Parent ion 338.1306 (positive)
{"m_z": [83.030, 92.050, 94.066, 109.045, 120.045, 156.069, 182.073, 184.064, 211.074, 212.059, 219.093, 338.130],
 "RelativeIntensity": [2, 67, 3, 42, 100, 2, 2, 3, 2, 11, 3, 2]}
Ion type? [M+H]+
Candidate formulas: C19H16FN3O2 (+2.0 ppm), C14H16F5N3O (+5.8 ppm), C10H23F3N3O2PS (+9.7 ppm), C11H23F3NO5P (-9.7 ppm); 62 CHNOPSFCl formulas within 10 ppm
Formula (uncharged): C19H16FN3O2
What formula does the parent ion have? C19H17FN3O2+
Putative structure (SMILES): Cc1ncccc1C(=O)Nc1cccn(Cc2ccc(F)cc2)c1=O
Identity: N-{1-[(4-fluorophenyl)methyl]-2-oxo-1,2-dihydropyridin-3-yl}-2-methylpyridine-3-carboxamide
Which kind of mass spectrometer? Bruker timsTOF Pro 2
CE: 40 eV
Collision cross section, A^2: 178.2
